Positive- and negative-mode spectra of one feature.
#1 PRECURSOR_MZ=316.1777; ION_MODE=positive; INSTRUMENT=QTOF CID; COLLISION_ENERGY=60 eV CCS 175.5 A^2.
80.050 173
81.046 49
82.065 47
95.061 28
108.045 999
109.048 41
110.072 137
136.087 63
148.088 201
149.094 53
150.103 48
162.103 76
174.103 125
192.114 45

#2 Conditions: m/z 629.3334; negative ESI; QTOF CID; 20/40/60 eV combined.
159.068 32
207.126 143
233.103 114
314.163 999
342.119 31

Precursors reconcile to 315.1704 from 316.1777 as [M+H]+, 315.1703 from 629.3334 as [2M-H]-.
{"formula": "C16H21N5O2", "fragments": "from the [M+H]+ precursor, 174.103 C10H12N3+, 148.088 C8H10N3+, 110.072 C5H8N3+, 108.045 C6H6NO+, 80.050 C5H6N+", "smiles": "Cc1c[nH]cc1C(=O)NCC1CCC(c2nc(C3CC3)n[nH]2)O1", "name": "N-{[(2R,5S)-5-(3-cyclopropyl-1H-1,2,4-triazol-5-yl)oxolan-2-yl]methyl}-4-methyl-1H-pyrrole-3-carboxamide"}
